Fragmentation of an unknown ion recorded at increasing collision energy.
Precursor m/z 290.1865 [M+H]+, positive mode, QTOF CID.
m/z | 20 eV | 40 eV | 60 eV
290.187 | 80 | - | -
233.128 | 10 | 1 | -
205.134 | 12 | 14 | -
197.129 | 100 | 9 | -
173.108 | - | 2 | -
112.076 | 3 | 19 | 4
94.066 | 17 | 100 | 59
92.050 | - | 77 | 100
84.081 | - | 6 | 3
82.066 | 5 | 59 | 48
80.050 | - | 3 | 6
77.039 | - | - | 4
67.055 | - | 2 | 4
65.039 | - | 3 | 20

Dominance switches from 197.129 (C10H17N2O2+) to 92.050 (C6H6N+) across the collision energy range.
FORMULA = C16H23N3O2
SMILES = O=C(NC1CC1)C(O)C1CCN(Cc2cccnc2)CC1
